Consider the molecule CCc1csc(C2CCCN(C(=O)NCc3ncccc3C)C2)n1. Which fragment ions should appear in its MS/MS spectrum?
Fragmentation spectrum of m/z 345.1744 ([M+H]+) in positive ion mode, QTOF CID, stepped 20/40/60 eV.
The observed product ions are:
77.0389:61[C6H5+] 79.0545:90 106.0655:945[C7H8N+] 126.0376:62[C6H8NS+] 140.0533:78[C7H10NS+] 149.0715:999[C8H9N2O+] 168.0847:263[C9H14NS+] 197.1114:864[C10H17N2S+]
